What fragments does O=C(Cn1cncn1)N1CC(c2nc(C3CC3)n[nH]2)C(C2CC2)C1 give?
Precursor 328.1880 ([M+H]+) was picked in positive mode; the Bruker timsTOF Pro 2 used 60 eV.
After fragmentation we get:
Ion m/z	RA
80.0503	0.55
82.0402	0.44
94.0656	0.85
110.0354	0.48
110.0716	0.99
122.0973	0.93
123.0798	0.53
136.0876	1.00
148.0876	0.87
160.0873	0.88
162.1035	0.44
174.1029	0.49
186.1029	0.38
187.1010	0.41
190.1343	0.60
201.1141	0.43
Collision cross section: 172.7
